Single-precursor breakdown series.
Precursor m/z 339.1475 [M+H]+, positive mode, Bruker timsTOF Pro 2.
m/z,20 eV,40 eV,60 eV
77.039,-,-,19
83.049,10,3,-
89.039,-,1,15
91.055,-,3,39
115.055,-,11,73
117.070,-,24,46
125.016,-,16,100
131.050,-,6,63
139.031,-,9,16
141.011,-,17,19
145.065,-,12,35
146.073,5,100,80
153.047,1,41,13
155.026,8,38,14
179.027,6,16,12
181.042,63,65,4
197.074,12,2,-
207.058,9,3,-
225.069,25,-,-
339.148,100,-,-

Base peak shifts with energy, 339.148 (C17H24ClN2O3+) first, then 125.016 (C7H6Cl+) at the top of the ramp.
Which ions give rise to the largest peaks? 225.069 C12H14ClO2+; 197.074 C11H14ClO+; 181.042 C10H10ClO+; 179.027 C10H8ClO+; 155.026 C8H8ClO+; 153.047 C9H10Cl+; 145.065 C10H9O+; 141.011 C7H6ClO+. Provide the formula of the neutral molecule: C17H23ClN2O3. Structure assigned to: 1-({5-chloro-2-[(oxolan-2-yl)methoxy]phenyl}methyl)-1,4-diazepan-5-one. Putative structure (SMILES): O=C1CCN(Cc2cc(Cl)ccc2OCC2CCCO2)CCN1.
